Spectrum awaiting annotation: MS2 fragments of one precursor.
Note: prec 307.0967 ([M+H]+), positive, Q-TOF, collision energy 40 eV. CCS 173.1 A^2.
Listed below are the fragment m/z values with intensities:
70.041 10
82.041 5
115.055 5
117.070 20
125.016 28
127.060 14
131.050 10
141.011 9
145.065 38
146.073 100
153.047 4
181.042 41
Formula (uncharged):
C14H15ClN4O2
Predicted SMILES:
O=C(Cn1ccnn1)NC1CCCOc2c(Cl)cccc21
